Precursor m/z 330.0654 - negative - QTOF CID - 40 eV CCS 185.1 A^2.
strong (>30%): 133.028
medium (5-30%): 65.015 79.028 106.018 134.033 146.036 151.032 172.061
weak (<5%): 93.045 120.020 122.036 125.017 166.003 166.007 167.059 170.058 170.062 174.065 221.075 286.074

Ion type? [M-H]-
Assign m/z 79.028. C4H3N2-
Assign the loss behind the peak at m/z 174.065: C7H5ClO2
Give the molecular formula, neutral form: C16H14ClN3O3
Degree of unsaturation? 11
Tentative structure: c1(C2CCCN2C(=O)c2cnc(C(=O)O)cn2)ccccc1Cl
